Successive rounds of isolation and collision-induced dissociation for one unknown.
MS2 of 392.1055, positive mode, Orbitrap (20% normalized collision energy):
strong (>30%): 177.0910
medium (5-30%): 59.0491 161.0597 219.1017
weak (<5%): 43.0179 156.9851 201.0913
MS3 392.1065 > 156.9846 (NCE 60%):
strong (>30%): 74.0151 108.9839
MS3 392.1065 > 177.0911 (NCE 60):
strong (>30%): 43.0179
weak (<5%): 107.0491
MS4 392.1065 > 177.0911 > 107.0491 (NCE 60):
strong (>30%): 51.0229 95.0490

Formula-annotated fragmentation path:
C20H20ClFNO4+ -(C13H17NO3)-> C7H3ClFO+
C20H20ClFNO4+ -(C9H7ClFNO2)-> C11H13O2+ -(C4H6O)-> C7H7O+
Q: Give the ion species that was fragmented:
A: [M+H]+
Q: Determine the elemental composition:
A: C20H19ClFNO4
Q: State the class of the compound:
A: 1-benzopyrans
Q: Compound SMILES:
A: CC(=O)c1ccc2c(c1)C(NC(=O)c1ccc(F)c(Cl)c1)C(O)C(C)(C)O2
Q: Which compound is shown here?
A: Tonabersat
